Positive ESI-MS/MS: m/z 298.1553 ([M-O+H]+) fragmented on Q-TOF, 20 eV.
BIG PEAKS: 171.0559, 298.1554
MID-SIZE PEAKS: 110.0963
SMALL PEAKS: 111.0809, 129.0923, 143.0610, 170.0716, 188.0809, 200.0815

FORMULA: C17H19N3O3
SMILES: O=C(OCCN1CCCCC1=O)c1ccc(-n2ccnc2)cc1
